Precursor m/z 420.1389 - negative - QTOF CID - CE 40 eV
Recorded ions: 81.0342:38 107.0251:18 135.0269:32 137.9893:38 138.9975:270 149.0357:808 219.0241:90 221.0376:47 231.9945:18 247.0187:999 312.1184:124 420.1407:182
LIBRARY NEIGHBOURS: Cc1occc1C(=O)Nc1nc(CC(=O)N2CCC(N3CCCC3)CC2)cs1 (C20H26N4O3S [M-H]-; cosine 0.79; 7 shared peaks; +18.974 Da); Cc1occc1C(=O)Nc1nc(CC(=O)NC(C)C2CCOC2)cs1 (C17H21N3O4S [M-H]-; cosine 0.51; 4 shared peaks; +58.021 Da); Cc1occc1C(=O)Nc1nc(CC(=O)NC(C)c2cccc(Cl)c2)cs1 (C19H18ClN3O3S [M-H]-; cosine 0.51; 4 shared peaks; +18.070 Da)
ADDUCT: [M-H]-
FORMULA: C23H23N3O3S
PRECURSOR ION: C23H22N3O3S-
SMILES: Cc1occc1C(=O)Nc1nc(CC(=O)N2CCCC2C=Cc2ccccc2)cs1
